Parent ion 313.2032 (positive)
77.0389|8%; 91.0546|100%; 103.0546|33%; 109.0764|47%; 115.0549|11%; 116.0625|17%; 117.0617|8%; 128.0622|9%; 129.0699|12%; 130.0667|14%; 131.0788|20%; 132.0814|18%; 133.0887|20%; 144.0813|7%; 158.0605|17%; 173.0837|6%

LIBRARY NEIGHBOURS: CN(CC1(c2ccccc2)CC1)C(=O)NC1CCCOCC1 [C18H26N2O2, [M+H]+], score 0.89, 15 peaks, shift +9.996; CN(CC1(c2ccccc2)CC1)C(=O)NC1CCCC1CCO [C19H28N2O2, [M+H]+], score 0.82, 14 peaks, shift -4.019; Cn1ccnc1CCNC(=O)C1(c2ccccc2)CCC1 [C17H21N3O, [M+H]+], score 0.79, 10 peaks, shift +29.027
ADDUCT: [M+H]+
NEUTRAL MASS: 312.1950
FORMULA: C18H24N4O
DIAGNOSTIC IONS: 77.0389 = phenyl
SMILES: CN(CC1(c2ccccc2)CC1)C(=O)NCCc1ccnn1C
NAME: 3-methyl-1-[2-(1-methyl-1H-pyrazol-5-yl)ethyl]-3-[(1-phenylcyclopropyl)methyl]urea
INSTRUMENT: Bruker timsTOF Pro 2
COLLISION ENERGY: 60 eV
CCS: 169.1
